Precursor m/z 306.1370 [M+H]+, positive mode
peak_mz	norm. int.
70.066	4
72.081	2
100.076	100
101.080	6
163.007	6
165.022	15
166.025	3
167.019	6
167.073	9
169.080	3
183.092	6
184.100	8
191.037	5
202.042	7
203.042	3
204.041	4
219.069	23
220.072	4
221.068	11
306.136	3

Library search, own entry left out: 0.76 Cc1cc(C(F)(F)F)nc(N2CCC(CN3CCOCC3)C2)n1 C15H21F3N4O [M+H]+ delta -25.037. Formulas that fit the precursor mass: C16H20ClN3O (+0.8 ppm), C8H18F3N5O4 (-4.5 ppm), C9H17ClFN9 (+5.8 ppm), C9H22F2N3O4P (-6.1 ppm); 30 CHNOPSFCl formulas within 10 ppm. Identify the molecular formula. C16H20ClN3O. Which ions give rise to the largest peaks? 219.069 C12H12ClN2+, 184.100 C12H12N2+, 167.073 C12H9N+, 165.022 C8H6ClN2+, 100.076 C5H10NO+. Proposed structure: N#Cc1cc(Cl)ccc1N1CCC(CN2CCOCC2)C1. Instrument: Bruker timsTOF Pro 2. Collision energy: 40 eV. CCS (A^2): 166.9.
